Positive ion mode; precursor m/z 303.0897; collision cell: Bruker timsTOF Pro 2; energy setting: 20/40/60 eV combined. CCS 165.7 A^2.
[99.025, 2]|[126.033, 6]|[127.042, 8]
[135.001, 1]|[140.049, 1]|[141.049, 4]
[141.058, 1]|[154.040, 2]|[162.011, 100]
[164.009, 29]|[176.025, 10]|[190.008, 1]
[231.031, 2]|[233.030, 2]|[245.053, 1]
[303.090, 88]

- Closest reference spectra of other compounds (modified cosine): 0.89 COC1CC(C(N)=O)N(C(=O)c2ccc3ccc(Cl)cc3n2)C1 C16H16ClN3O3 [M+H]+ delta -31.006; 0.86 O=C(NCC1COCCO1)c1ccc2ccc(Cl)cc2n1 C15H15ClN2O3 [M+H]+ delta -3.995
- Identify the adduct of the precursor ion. [M+H-H2O]+
- Anyone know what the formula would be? C16H17ClN2O3
- What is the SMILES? COC1CC(CO)N(C(=O)c2ccc3ccc(Cl)cc3n2)C1
